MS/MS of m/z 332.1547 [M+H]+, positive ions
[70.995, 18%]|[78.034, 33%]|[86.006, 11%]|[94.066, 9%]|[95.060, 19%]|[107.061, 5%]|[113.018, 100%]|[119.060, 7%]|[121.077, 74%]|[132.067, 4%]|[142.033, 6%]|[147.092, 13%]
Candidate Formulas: C16H21N5OS (+2.2 ppm), C14H26N3O2PS (-2.8 ppm), C10H23F2N5O3S (-4.7 ppm), C12H27ClFN3O2S (-6.7 ppm); 42 CHNOPSFCl formulas within 10 ppm
Formula: C16H21N5OS
Smiles: CCC(=O)Nc1nc(CN2CCN(c3ccccn3)CC2)cs1
Name: N-(4-{[4-(pyridin-2-yl)piperazin-1-yl]methyl}-1,3-thiazol-2-yl)propanamide
Instrument: Bruker timsTOF Pro 2
Collision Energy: 60 eV
Ccs: 181.2
